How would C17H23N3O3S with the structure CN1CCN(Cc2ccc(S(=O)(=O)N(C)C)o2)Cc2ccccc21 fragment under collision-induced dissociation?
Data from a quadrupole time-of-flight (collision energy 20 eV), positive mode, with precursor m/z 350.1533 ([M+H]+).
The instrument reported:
124.076:324[C7H10NO+] 134.097:117[C9H12N+] 146.097:267[C10H12N+] 147.094:88 148.113:143[C10H14N+] 161.108:51[C10H13N2+] 162.116:112[C10H14N2+] 241.134:146[C15H17N2O+] 321.128:47[C16H21N2O3S+] 350.154:999[C17H24N3O3S+]
CCS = 175.8
